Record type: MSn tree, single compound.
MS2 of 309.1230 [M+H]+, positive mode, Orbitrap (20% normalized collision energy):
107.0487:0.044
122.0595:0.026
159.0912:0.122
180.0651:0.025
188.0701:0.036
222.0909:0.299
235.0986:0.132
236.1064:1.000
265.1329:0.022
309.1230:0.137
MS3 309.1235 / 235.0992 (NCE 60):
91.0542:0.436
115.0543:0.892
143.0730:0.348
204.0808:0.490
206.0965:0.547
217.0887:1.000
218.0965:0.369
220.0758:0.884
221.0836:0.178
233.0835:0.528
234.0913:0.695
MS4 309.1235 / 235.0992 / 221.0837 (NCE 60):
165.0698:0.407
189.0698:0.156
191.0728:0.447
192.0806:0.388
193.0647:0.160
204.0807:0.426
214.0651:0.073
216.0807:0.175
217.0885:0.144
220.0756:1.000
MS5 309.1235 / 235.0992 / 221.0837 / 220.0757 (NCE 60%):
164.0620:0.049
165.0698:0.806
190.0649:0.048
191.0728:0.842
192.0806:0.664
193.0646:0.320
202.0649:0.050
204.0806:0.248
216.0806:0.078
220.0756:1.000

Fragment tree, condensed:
C18H17N2O3+, minus C2H4NO2 gives C16H13NO+, minus CH2 gives C15H11NO+, minus H gives C15H10NO+
- Best-fit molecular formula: C18H16N2O3
- Class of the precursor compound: Alkaloids and derivatives > Harmala alkaloids
- SMILES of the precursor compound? c1ccc2c3c([nH]c2c1)C(c1ccc(O)cc1)NC(C(=O)O)C3
